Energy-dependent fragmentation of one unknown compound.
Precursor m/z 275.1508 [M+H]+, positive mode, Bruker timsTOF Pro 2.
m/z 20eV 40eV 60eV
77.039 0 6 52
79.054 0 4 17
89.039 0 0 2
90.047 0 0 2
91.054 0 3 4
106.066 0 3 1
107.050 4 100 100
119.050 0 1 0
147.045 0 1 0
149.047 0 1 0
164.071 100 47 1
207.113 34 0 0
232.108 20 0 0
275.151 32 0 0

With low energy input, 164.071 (C9H10NO2+) is the prominent product ion; with high energy input, 107.050 (C7H7O+) is.
What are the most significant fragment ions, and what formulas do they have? 207.113 C11H15N2O2+; 164.071 C9H10NO2+; 107.050 C7H7O+; 79.054 C6H7+; 77.039 C6H5+
Elemental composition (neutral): C14H18N4O2
Structure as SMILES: NC(=O)COc1cccc(CNCCn2cccn2)c1
Molecule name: 2-[3-({[2-(1H-pyrazol-1-yl)ethyl]amino}methyl)phenoxy]acetamide
